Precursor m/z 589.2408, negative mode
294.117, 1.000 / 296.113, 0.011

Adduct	[2M-H]-
Neutral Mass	295.1242
Formula	C15H21NO3S
Instrument	Bruker timsTOF Pro 2
Collision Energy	20 eV
Ccs	252.8
